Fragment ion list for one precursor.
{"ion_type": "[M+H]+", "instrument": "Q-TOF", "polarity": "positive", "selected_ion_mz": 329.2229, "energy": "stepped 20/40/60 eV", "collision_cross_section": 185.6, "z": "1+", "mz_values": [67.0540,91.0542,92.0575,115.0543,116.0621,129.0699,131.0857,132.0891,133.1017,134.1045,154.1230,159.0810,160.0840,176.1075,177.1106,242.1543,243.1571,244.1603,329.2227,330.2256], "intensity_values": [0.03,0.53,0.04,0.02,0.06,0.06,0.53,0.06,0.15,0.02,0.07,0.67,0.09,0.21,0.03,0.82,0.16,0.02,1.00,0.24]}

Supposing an [M+H]+ ion, M works out to 329.2229 - 1.0073 = 328.2156 Da.
10 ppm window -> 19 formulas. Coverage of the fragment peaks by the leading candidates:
C20H28N2O2 +1.7 ppm, 84%
C15H29ClN6 +4.3 ppm, 63%
C13H25FN8O +6.4 ppm, 63%
Looks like C20H28N2O2 is the answer: fragments fit, +1.7 ppm, RDBE 8.
Here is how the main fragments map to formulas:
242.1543 C16H20NO+, loss of C4H9NO
176.1075 C11H14NO+, loss of C9H15NO
159.0810 C11H11O+, loss of C9H18N2O
154.1230 C9H16NO+, loss of C11H13NO
133.1017 C10H13+, loss of C10H16N2O2
131.0857 C10H11+, loss of C10H18N2O2
129.0699 C10H9+, loss of C10H20N2O2
116.0621 C9H8+, loss of C11H21N2O2
91.0542 C7H7+, loss of C13H22N2O2; benzyl/tropylium
Bond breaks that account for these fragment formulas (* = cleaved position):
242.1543 *C1CCCC1NC(=O)c1cccc2c1CCCC2
176.1075 *NC(=O)c1cccc2c1CCCC2
159.0810 *C(=O)c1cccc2c1CCCC2
154.1230 *C1CCCC1N1CCC(O)C1
Here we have N-[(1R,2S)-2-(3-hydroxypyrrolidin-1-yl)cyclopentyl]-5,6,7,8-tetrahydronaphthalene-1-carboxamide, C20H28N2O2, whose SMILES is O=C(NC1CCCC1N1CCC(O)C1)c1cccc2c1CCCC2.
